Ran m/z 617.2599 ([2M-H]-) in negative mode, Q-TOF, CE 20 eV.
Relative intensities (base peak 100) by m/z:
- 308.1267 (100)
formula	C15H15N7O
fragments	308.1267 C15H14N7O-
